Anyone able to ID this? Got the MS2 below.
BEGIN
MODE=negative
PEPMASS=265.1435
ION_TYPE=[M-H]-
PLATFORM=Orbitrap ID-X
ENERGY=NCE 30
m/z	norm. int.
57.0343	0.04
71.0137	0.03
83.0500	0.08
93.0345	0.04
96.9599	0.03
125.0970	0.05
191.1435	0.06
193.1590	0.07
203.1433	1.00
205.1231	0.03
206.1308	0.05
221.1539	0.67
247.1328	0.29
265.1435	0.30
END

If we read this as [M-H]-, the neutral should be 265.1435 + 1.0073 = 266.1508 Da.
Searched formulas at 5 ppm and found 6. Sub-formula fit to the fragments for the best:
C9H23N4O3P 0.0 ppm, 14%
C10H23ClN4O2 -0.7 ppm, 26%
C13H24F2OS -3.1 ppm, 22%
C15H22O4 -3.9 ppm, 99%
The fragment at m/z 203.1433 argues against C10H23ClN4O2, since only C15H22O4 gives a fit, namely C14H19O-.
Formula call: C15H22O4 | -3.9 ppm | RDBE 5
The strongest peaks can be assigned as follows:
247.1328 C15H19O3-, loss of water (H2O)
221.1539 C14H21O2-, loss of carbon dioxide (CO2)
206.1308 C13H18O2-, loss of C2H3O2
203.1433 C14H19O-, loss of CH2O3
193.1590 C13H21O-, loss of C2O3
191.1435 C13H19O-, loss of C2H2O3
125.0970 C8H13O-, loss of C7H8O3
93.0345 C6H5O-, loss of C9H16O3
83.0500 C5H7O-, loss of C10H14O3
Putative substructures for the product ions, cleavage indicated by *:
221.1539 *C(C)=C1CC2(C)C(C)CCCC2C(O)C1(*)O
Formula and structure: C15H22O4; CC1=C2CC3(C)C(C)CCCC3C(O)C2(O)OC1=O
The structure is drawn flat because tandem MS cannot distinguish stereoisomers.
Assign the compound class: Lipids and lipid-like molecules > Prenol lipids > Terpene lactones
